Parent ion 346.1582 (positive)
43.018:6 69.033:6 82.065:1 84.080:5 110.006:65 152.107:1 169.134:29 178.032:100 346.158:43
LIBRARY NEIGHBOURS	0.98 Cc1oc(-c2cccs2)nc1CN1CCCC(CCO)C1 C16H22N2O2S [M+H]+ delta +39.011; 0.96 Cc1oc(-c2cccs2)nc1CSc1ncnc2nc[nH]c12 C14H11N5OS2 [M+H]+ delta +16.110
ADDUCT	[M+H]+
FORMULA	C18H23N3O2S
DIAGNOSTIC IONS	84.080 = tetrahydropyridinium (piperidine type)
SMILES	Cc1oc(-c2ccsc2)nc1CN1CCC(N2CCCC2=O)CC1
INSTRUMENT	Orbitrap ID-X
COLLISION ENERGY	merged NCE 20/30/60
